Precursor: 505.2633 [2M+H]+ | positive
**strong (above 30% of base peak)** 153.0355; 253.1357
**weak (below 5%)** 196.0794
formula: C13H17FN2O2
instrument: Bruker timsTOF Pro 2
collision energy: 20/40/60 eV combined
ccs: 217.6
